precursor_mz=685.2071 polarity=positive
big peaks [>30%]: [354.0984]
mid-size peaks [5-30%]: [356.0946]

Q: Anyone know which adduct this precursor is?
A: [2M+Na]+
Q: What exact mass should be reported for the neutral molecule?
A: 331.1088
Q: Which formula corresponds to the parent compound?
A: C17H18ClN3O2
Q: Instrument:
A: Bruker timsTOF Pro 2
Q: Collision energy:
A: 20/40/60 eV combined
Q: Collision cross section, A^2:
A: 253.2
